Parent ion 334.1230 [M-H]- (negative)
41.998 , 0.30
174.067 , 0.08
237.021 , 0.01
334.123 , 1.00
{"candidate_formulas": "C16H21N3O3S (-0.3 ppm), C11H21F4N3O2S (+3.6 ppm), C13H22FN3O4S (-3.7 ppm); 31 CHNOPSFCl formulas within 5 ppm", "formula": "C16H21N3O3S", "diagnostic_ions": "41.998 = cyanate", "smiles": "Cn1cnc2cc(C(=O)NS(=O)(=O)CC3CCCCC3)ccc21", "instrument": "Orbitrap ID-X", "collision_energy": "merged NCE 20/45/60"}
